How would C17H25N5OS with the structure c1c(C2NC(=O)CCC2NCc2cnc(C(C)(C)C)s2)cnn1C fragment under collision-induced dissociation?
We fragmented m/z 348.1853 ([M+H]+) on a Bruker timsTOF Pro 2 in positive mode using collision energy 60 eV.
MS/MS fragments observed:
n | Ion m/z | rel_int | label
1 | 142.069 | 430 | C7H12NS+
2 | 139.044 | 370 | C7H9NS+
3 | 137.042 | 1000 | C8H9S+
4 | 127.046 | 248 | C6H9NS+
5 | 120.081 | 771 | C8H10N+
6 | 112.022 | 211 | 
7 | 106.065 | 210 | C7H8N+
8 | 97.011 | 189 | 
9 | 96.081 | 294 | 
10 | 95.061 | 439 | C5H7N2+
11 | 93.070 | 177 | 
12 | 91.054 | 252 | 
13 | 86.006 | 630 | C3H4NS+
14 | 80.049 | 182 | C5H6N+
15 | 79.054 | 181 | 
16 | 77.039 | 340 | 
